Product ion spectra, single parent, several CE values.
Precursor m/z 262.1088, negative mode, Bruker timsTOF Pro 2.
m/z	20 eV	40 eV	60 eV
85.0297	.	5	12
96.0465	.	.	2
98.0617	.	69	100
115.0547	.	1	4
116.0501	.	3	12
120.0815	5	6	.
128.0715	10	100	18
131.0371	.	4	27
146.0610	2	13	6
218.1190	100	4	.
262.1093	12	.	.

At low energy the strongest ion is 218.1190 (C13H16NO2-), but at high energy 98.0617 (C5H8NO-) outgrows it.
Adduct: [M-H]-
Fragments: 218.1190 C13H16NO2-; 146.0610 C9H8NO-; 128.0715 C6H10NO2-; 116.0501 C8H6N-; 98.0617 C5H8NO-; 85.0297 C4H5O2-
Formula: C14H17NO4
Smiles: Cc1c(C(=O)O)cccc1N(C)C(=O)C1CCOC1
